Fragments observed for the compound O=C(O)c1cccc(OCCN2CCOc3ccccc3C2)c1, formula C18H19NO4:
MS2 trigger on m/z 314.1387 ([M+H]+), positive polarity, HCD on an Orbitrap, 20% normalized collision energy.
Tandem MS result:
44.0495/0.10 [C2H6N+] 70.0651/0.03 [C4H8N+] 119.0491/0.04 [C8H7O+] 132.0807/0.02 [C9H10N+] 133.0647/0.09 [C9H9O+] 134.0726/0.05 [C9H10O+]
152.1069/0.11 [C9H14NO+] 163.0389/0.13 [C9H7O3+] 176.1071/0.07 [C11H14NO+] 188.0706/0.04 [C11H10NO2+] 206.0812/0.07 [C11H12NO3+] 208.0968/0.32 [C11H14NO3+]
296.1282/0.07 [C18H18NO3+] 314.1384/1.00 [C18H20NO4+]
